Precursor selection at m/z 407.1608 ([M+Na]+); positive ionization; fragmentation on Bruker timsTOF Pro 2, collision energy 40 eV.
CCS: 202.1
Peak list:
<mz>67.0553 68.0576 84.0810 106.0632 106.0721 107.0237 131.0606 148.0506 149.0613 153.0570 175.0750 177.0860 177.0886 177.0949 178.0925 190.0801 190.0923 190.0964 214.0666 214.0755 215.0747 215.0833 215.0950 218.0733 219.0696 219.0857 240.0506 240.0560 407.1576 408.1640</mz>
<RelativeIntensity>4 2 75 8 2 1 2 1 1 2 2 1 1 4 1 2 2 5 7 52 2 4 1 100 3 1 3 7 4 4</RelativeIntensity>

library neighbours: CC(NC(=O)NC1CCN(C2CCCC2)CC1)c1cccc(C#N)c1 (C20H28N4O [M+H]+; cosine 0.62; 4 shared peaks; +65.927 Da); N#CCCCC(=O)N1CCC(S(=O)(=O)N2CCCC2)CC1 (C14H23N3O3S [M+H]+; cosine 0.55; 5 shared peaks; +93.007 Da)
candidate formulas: C16H30FO7P (+0.7 ppm), C19H21FN6O2 (+1.5 ppm), C20H29ClO5 (+3.2 ppm), C14H19F3N10 (-7.9 ppm), C24H29ClS (+9.7 ppm); 89 CHNOPSFCl formulas within 10 ppm
formula: C19H21FN6O2
fragments: 219.0696 C10H8FN4O+; 218.0733 C11H9FN3O+; 214.0755 C10H10FN3Na+; 106.0632 C5H9NNa+; 84.0810 C5H10N+; 67.0553 C5H7+
smiles: c1c(F)cccc1-n1nc(NC(=O)NC2(c3noc(C)n3)CCCC2)cc1C
